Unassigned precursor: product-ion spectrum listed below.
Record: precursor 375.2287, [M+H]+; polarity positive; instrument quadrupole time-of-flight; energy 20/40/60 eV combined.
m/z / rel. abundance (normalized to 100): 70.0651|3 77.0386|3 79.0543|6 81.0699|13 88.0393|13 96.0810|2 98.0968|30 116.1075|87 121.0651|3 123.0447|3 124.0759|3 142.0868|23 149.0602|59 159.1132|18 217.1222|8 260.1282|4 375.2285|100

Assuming [M+H]+, subtracting the adduct gives 375.2287 - 1.0073 = 374.2214 Da for the neutral.
40 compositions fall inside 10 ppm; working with C21H30N2O4 (+2.3 ppm; RDBE 8).
Identify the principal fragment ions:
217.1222 C14H17O2+, loss of C7H14N2O2
159.1132 C7H15N2O2+, loss of C14H16O2
149.0602 C9H9O2+, loss of C12H22N2O2
142.0868 C7H12NO2+, loss of C14H19NO2
116.1075 C6H14NO+, loss of C15H17NO3
98.0968 C6H12N+, loss of C15H19NO4
81.0699 C6H9+, loss of C15H22N2O4
Annotation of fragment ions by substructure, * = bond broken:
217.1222 *CC1(c2ccc3c(c2)OCCO3)CCCC1
159.1132 *NC(=O)N1CCCC(CO)C1
142.0868 *C(=O)N1CCCC(CO)C1
116.1075 *N1CCCC(CO)C1
The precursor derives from N-{[1-(2,3-dihydro-1,4-benzodioxin-6-yl)cyclopentyl]methyl}-3-(hydroxymethyl)piperidine-1-carboxamide (C21H30N2O4), SMILES O=C(NCC1(c2ccc3c(c2)OCCO3)CCCC1)N1CCCC(CO)C1.
